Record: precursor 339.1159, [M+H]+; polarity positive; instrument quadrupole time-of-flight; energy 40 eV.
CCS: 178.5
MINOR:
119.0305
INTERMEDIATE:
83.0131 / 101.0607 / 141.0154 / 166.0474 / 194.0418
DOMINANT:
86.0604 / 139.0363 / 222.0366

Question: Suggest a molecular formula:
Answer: C16H16F2N2O4
Question: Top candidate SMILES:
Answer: COC(=O)CCCNC(=O)Cc1coc(-c2ccc(F)c(F)c2)n1
